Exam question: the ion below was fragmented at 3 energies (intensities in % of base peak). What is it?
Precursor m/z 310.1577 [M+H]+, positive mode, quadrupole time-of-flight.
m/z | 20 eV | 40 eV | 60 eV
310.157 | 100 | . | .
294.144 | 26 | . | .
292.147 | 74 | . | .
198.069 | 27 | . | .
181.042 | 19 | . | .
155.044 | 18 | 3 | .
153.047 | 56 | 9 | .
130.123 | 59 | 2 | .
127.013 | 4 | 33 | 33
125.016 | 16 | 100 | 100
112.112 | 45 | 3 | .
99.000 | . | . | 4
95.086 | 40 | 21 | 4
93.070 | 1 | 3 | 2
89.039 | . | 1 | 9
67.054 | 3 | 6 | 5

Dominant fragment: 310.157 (C17H25ClNO2+) at low energy, 125.016 (C7H6Cl+) at high energy.
What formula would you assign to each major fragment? 292.147 C17H23ClNO+, 198.069 C10H13ClNO+, 181.042 C10H10ClO+, 153.047 C9H10Cl+, 130.123 C7H16NO+, 125.016 C7H6Cl+, 112.112 C7H14N+, 95.086 C7H11+
What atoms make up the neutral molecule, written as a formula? C17H24ClNO2
Give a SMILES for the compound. c1(Cl)cccc(CC(C)C(=O)NCC2(CCO)CCC2)c1
So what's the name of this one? 3-(3-chlorophenyl)-N-{[1-(2-hydroxyethyl)cyclobutyl]methyl}-2-methylpropanamide
